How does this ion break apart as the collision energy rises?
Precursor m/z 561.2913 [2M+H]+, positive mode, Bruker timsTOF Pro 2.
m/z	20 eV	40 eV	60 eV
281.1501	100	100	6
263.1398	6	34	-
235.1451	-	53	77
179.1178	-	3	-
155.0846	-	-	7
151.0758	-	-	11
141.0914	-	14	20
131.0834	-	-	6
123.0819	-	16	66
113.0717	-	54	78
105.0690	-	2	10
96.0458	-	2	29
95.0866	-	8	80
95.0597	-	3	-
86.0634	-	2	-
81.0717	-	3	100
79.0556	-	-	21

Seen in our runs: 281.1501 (C14H21N2O4+) tops the low-energy scan, 81.0717 (C6H9+) tops the high-energy scan.
Fragments	281.1501 C14H21N2O4+; 263.1398 C14H19N2O3+; 235.1451 C13H19N2O2+; 151.0758 C9H11O2+; 141.0914 C8H13O2+; 123.0819 C8H11O+; 113.0717 C5H9N2O+; 96.0458 C5H6NO+
Formula	C14H20N2O4
Smiles	Cc1noc(C)c1NC(=O)CC1CCC(C(=O)O)CC1
